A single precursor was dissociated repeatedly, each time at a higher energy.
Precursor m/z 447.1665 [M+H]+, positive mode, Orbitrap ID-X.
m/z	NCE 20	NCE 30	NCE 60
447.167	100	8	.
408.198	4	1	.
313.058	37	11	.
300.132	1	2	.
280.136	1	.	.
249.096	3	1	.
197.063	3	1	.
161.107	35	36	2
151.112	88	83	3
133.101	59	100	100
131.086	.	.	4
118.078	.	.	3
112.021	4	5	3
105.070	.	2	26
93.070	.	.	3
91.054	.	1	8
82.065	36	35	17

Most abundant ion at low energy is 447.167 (C19H26F3N4O3S+); at high energy it is 133.101 (C10H13+).
{"fragments": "313.058 C9H12F3N4O3S+; 133.101 C10H13+; 82.065 C5H8N+", "formula": "C19H25F3N4O3S", "smiles": "Cc1cc(C)c(C)c(S(=O)(=O)N2CCC(n3nc(C(F)(F)F)n(C)c3=O)CC2)c1C"}
